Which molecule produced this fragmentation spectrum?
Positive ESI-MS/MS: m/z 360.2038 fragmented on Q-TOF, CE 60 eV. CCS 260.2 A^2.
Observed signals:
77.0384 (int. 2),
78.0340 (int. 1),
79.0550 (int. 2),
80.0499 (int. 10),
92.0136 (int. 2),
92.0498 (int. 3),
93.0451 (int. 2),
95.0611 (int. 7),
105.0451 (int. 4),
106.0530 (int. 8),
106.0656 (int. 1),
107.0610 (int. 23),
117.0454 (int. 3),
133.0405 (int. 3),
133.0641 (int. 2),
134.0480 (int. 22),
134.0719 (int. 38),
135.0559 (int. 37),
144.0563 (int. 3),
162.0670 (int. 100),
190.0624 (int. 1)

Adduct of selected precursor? [M+H]+
Mass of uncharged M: 359.1957
Precursor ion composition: C18H26N5O3+
Give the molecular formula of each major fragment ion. 162.0670 C8H8N3O+; 135.0559 C7H7N2O+; 134.0719 C7H8N3+; 107.0610 C6H7N2+; 106.0530 C6H6N2+; 105.0451 C6H5N2+; 95.0611 C5H7N2+; 80.0499 C5H6N+
Assign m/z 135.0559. C7H7N2O+
Loss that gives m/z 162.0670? C10H18N2O2
Formula: C18H25N5O3
How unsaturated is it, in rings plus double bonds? 9
Functional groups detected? amide, nitrile, urea
Suggested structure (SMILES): C1CC(C)C(C)C(NC(=O)NC(=O)Cn2nc(C)c(C)c(C#N)c2=O)C1
Molecule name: 1-[2-(5-cyano-3,4-dimethyl-6-oxo-1,6-dihydropyridazin-1-yl)acetyl]-3-(2,3-dimethylcyclohexyl)urea
